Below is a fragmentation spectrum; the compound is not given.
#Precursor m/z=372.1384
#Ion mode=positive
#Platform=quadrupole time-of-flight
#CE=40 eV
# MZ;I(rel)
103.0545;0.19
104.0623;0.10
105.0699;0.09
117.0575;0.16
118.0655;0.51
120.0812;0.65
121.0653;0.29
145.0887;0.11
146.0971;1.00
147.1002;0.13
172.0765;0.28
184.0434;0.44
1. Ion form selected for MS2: [M+H]+
2. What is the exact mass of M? 371.1304
3. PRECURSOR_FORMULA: C19H22N3O3S+
4. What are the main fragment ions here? 146.0971 C10H12N+; 120.0812 C8H10N+; 118.0655 C8H8N+
5. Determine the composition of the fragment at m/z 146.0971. C10H12N+
6. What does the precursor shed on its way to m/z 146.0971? C9H10N2O3S
7. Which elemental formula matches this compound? C19H21N3O3S
8. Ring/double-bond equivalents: 11
9. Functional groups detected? amide; sulfonamide; benzene ring; indole
10. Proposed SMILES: CCn1c(C(=O)NC(C)c2ccc(S(N)(=O)=O)cc2)cc2ccccc21
